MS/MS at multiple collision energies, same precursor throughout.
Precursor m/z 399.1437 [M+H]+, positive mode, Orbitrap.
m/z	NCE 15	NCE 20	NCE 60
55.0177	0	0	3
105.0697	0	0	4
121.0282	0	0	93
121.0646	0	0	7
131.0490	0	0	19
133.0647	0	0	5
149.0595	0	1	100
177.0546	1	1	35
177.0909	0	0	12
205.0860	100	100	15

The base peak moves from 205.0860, C12H13O3+, at the lowest energy to 149.0595, C9H9O2+, at the highest.
{"fragments": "205.0860 C12H13O3+; 177.0909 C11H13O2+; 177.0546 C10H9O3+; 149.0595 C9H9O2+; 131.0490 C9H7O+; 121.0282 C7H5O2+", "formula": "C22H22O7", "smiles": "CCOc1ccc(C(=O)CCC(=O)OCC(=O)c2ccc3c(c2)OCCO3)cc1"}
